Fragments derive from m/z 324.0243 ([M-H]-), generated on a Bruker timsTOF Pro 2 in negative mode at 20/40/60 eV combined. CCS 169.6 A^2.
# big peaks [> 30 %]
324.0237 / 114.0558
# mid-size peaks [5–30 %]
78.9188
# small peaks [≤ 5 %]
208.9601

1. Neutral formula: C14H16BrNO3
2. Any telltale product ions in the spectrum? 78.9188 = bromide
3. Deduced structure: O=C(O)C1CCCN1C(=O)CCc1ccc(Br)cc1
